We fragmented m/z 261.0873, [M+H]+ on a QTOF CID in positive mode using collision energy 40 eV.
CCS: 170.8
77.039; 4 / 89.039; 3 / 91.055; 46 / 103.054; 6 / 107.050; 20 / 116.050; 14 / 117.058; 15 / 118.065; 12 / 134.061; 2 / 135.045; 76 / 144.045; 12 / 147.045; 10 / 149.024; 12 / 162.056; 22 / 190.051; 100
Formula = C13H12N2O4
Fragments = 190.051 C10H8NO3+, 162.056 C9H8NO2+, 117.058 C8H7N+, 116.050 C8H6N+, 107.050 C7H7O+
Diagnostic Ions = 77.039 = phenyl
Name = 1-carbamoylethyl 4-(1,3-oxazol-5-yl)benzoate
Smiles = CC(OC(=O)c1ccc(-c2cnco2)cc1)C(N)=O
